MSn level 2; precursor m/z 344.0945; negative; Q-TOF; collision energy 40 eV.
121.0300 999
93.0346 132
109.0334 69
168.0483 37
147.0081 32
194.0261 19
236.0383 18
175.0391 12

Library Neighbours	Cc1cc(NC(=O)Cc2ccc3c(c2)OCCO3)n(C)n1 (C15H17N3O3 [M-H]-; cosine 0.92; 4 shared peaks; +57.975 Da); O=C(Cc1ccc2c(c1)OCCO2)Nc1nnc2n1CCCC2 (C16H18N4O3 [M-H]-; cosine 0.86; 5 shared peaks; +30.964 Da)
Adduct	[M-H]-
Neutral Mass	345.1013
Formula	C18H16FNO5
Smiles	c1cc(NC(=O)Cc2ccc3c(c2)OCCO3)cc(C(=O)OC)c1F
